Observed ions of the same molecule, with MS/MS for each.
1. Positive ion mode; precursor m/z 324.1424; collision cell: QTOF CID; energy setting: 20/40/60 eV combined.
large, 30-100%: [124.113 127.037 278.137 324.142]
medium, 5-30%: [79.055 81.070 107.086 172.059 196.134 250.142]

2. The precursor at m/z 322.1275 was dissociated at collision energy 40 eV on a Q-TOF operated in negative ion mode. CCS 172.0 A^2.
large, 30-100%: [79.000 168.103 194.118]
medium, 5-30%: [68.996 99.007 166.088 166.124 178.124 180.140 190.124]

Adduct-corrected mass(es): 323.1351 from 324.1424 as [M+H]+, 323.1348 from 322.1275 as [M-H]-.
{"formula": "C14H20F3NO4", "fragments": "from the [M-H]- precursor, 194.118 C11H16NO2-; 178.124 C11H16NO-; 168.103 C9H14NO2-; 99.007 C2H2F3O-; 79.000 C2HF2O-", "smiles": "CC(OCC(F)(F)F)C(=O)N1C(C(=O)O)CC2CCCCC21"}
